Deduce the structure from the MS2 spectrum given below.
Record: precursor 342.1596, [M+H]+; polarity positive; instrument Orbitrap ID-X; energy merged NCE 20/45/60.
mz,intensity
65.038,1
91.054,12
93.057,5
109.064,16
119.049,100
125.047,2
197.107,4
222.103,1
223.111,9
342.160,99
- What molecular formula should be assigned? C22H19N3O
- Functional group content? amide; benzene ring; pyridine; imidazole
- Assigned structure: O=C(Nc1c(-c2ccccc2)nc2cc(C)ccn12)c1cccc(C)c1
- Can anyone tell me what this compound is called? 3-methyl-N-{7-methyl-2-phenylimidazo[1,2-a]pyridin-3-yl}benzamide
